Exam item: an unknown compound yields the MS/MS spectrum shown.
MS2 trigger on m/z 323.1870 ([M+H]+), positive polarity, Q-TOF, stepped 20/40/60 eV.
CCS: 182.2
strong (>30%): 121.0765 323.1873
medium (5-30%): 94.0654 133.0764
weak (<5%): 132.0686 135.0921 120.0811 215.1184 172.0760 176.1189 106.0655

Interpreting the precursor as [M+H]+ gives M = 323.1870 - 1.0073, i.e. 322.1797 Da.
We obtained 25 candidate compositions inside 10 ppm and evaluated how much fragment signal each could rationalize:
C19H22N4O +1.1 ppm, 100%
C16H23FN4O2 -2.4 ppm, 100%
C17H27N2O2P -4.0 ppm, 98%
C12H19FN10 +5.9 ppm, 96%
C16H26N4OS -9.3 ppm, 100%
Equal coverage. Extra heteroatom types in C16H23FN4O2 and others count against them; C19H22N4O stands (+1.1 ppm, RDBE 11).
Peak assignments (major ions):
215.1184 C13H15N2O+, loss of C6H8N2
172.0760 C11H10NO+, loss of C8H13N3
135.0921 C8H11N2+, loss of C11H12N2O
133.0764 C8H9N2+, loss of C11H14N2O
132.0686 C8H8N2+, loss of C11H15N2O
121.0765 C7H9N2+, loss of C12H14N2O
120.0811 C8H10N+, loss of C11H13N3O
94.0654 C6H8N+, loss of C13H15N3O
Which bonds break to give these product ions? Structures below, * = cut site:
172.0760 *C1CCN(c2ccc(C)cc2)C1=O
135.0921 *CCc1nccc(N)c1C*
132.0686 *c1ccnc2c1CN(*)CC2
120.0811 *CN(*)c1ccc(C)cc1
The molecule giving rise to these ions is Cc1ccc(N2CCC(N3CCc4nccc(N)c4C3)C2=O)cc1 (C19H22N4O).
